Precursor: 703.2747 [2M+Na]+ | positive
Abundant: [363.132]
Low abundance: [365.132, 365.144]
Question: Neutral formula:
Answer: C19H20N2O4
Question: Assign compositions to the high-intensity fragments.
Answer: 363.132 C19H20N2NaO4+
Question: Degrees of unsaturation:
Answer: 11
Question: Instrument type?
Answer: Bruker timsTOF Pro 2
Question: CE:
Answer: 20 eV
Question: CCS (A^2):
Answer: 275.2
